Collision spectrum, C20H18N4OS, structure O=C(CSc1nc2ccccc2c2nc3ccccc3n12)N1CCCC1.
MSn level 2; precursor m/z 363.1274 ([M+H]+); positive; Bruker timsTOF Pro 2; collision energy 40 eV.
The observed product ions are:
70.065	15	C4H8N+
84.081	82	C5H10N+
98.059	3	C5H8NO+
102.037	4	C4H8NS+
112.076	23	C6H10NO+
116.053	16	C5H10NS+
128.053	30	C6H10NS+
144.048	24	C6H10NOS+
220.087	93	C14H10N3+
233.095	6
236.082	16
250.044	4	C14H8N3S+
251.052	23
264.059	100	C15H10N3S+
266.059	8
292.054	78	C16H10N3OS+
294.051	7
363.127	14	C20H19N4OS+
Collision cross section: 184.9
